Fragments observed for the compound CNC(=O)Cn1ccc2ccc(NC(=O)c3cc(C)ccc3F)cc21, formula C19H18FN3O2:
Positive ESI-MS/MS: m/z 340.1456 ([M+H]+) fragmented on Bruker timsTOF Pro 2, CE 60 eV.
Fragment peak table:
83.0294 15
95.0132 7
109.0452 66 C7H6F+
117.0576 6 C8H7N+
118.0650 5 C8H8N+
137.0402 100 C8H6FO+
145.0036 9
146.0601 7
Collision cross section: 179.7
